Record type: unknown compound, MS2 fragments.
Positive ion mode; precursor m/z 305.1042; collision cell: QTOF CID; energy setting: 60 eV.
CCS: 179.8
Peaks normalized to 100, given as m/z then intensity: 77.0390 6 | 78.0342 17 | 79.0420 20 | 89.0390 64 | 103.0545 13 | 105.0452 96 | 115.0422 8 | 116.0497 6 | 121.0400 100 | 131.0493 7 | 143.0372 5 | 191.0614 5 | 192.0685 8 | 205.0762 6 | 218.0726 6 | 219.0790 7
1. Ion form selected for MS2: [M+H]+
2. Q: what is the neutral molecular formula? C17H12N4O2
3. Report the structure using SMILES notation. c1(-c2nc(-c3cccnc3)no2)cc2ccccc2c(=O)n1C
